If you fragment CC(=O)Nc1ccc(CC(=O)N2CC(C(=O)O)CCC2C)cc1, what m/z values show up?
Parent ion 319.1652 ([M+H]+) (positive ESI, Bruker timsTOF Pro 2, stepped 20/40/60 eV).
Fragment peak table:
319.1655:35[C17H23N2O4+] 301.1555:16[C17H21N2O3+] 273.1604:7[C16H21N2O2+] 176.0713:3[C10H10NO2+] 148.0764:21[C9H10NO+] 144.1025:93[C7H14NO2+] 126.0921:51[C7H12NO+] 106.0658:100[C7H8N+] 98.0971:32[C6H12N+] 81.0702:3[C6H9+] 79.0546:3[C6H7+] 77.0393:2[C6H5+]
